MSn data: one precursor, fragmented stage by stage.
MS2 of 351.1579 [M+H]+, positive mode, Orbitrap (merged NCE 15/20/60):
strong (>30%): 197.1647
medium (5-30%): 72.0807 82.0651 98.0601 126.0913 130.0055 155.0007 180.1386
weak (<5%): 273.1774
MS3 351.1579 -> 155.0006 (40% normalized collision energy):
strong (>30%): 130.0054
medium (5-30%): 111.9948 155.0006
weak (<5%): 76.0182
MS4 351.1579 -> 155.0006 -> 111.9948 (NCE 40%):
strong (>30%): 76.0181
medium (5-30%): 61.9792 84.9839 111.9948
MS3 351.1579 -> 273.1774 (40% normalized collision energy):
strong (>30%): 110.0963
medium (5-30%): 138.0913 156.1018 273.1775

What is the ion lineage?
C17H24ClN4O2+ -(C11H20N2O)-> C6H4ClN2O+ -(CHNO)-> C5H3ClN+
Formula: C17H23ClN4O2
Smiles: O=C(CC1CCN(C(=O)Nc2cc(Cl)ccn2)CC1)N1CCCC1
